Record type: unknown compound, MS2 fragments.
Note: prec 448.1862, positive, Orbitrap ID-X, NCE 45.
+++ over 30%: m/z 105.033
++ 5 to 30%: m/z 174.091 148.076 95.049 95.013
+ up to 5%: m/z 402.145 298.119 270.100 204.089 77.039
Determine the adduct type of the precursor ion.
[M+H]+
Neutral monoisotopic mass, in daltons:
447.1794
What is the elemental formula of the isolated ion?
C25H26N3O5+
For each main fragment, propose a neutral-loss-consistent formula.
148.076 C9H10NO+, 105.033 C7H5O+, 95.013 C5H3O2+
Deduce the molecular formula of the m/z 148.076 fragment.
C9H10NO+
From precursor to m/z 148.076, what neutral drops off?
C16H16N2O4
Which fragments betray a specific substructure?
105.033 = benzoyl
Proposed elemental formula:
C25H25N3O5
Q: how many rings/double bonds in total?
15
Which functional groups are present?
ester; amide; aniline nitrogen; benzene ring; piperazine; furan
What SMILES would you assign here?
CCOC(=O)c1ccc(N2CCN(C(=O)c3ccccc3)CC2)c(NC(=O)c2ccco2)c1
